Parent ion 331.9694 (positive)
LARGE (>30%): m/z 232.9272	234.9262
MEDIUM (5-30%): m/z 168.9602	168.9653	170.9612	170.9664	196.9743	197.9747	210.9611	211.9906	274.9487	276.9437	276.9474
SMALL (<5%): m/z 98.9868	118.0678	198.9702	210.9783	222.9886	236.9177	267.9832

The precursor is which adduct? [M+H]+
Provide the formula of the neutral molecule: C10H10BrN3O3S
Proposed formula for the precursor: C10H11BrN3O3S+
Top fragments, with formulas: 232.9272 C7H6BrO2S+; 168.9653 C7H6Br+
Molecular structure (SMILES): Cc1cc(Br)ccc1S(=O)(=O)Nc1nonc1C
Instrument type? Bruker timsTOF Pro 2
CE: 20 eV
CCS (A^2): 162.1
